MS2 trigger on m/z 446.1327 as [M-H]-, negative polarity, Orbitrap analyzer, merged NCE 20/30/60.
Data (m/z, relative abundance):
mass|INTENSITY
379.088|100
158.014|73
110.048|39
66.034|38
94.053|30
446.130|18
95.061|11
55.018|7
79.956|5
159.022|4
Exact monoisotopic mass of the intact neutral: 447.1399. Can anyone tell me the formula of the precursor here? C20H24N5O3S2-. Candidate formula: C20H25N5O3S2. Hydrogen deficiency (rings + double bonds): 11. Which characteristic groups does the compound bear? amide, sulfonamide, piperazine, thiophene, pyrazole. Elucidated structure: Cc1n[nH]c(C)c1S(=O)(=O)N1CCN(C(=O)CC(c2ccsc2)n2cccc2)CC1. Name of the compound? EiM08-39276.
